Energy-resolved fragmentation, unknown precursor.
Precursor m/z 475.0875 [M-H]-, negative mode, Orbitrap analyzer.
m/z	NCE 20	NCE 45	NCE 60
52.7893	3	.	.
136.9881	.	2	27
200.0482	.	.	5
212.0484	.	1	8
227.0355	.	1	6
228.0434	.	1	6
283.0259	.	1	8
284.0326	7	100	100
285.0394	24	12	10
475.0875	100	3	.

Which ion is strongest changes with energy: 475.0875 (C22H19O12-) at the low end, 284.0326 (C15H8O6-) at the high end.
What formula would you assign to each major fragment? 285.0394 C15H9O6-; 284.0326 C15H8O6-; 136.9881 C6HO4-. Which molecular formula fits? C22H20O12. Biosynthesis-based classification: Shikimates and Phenylpropanoids > Flavonoids. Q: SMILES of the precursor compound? COC(=O)C1OC(Oc2cc3oc(-c4ccc(O)cc4)cc(=O)c3c(O)c2O)C(O)C(O)C1O. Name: Scutellarin methylester. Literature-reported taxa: Scoparia dulcis.
